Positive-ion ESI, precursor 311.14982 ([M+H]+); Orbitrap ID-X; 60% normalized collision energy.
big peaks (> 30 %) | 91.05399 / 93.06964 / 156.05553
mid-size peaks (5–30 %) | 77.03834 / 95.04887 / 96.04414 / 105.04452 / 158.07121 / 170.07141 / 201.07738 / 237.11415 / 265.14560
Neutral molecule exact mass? 310.1430
Parent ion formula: C17H19N4O2+
Assigned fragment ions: 265.14560 C16H17N4+; 170.07141 C10H8N3+; 158.07121 C9H8N3+; 156.05553 C9H6N3+; 96.04414 C5H6NO+; 95.04887 C6H7O+; 93.06964 C7H9+; 91.05399 C7H7+
Determine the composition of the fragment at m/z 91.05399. C7H7+
Identify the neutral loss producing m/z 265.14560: CH2O2
Best-fit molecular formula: C17H18N4O2
rdbe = 11
List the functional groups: amide, alcohol, pyridine, pyrrolidine, pyrimidine
Connectivity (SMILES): O=C(c1ccnc(-c2ccccn2)n1)N1CCC2CCC(O)C21
